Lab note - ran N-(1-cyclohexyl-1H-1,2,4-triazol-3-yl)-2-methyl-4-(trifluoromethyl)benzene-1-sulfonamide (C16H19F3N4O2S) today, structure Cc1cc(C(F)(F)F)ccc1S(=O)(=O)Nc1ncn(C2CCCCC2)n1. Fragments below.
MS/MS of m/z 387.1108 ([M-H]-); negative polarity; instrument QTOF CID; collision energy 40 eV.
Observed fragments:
mz <- c(223.0052, 387.1124, 159.0429, 240.0637, 305.0340, 175.0377, 238.0476, 289.0021, 204.9942, 323.1488, 304.0246, 184.0354, 253.0355, 283.1430, 237.0393)
intensity <- c(100, 85, 83, 38, 26, 13, 10, 8, 8, 5, 4, 4, 2, 2, 2)
assignment <- c("C8H6F3O2S-", "C16H18F3N4O2S-", "C8H6F3-", NA, "C10H8F3N4O2S-", NA, NA, "C9H4F3N4O2S-", "C8H4F3OS-", NA, NA, NA, "C10H7F2N4S-", NA, NA)
Collision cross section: 184.5
